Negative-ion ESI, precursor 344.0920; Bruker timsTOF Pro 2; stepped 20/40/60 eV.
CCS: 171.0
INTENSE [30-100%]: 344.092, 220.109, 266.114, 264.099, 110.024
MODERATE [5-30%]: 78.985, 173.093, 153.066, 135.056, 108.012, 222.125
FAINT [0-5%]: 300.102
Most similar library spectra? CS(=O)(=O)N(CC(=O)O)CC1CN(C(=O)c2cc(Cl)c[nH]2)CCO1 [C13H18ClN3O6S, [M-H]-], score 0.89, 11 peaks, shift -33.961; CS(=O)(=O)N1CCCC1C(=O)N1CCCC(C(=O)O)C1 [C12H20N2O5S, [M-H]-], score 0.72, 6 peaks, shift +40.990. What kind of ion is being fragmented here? [M-H]-. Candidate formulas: C13H19N3O6S (-0.5 ppm), C21H15NO4 (-2.4 ppm), C18H16FNO5 (-5.7 ppm), C17H19N3OS2 (+6.7 ppm); 77 CHNOPSFCl formulas within 10 ppm. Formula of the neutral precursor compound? C13H19N3O6S. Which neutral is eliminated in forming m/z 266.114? CH2O2S. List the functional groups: carboxylic acid; amide; sulfonamide; morpholine. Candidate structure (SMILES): CS(=O)(=O)N(CC(=O)O)CC1CN(C(=O)c2ccc[nH]2)CCO1.
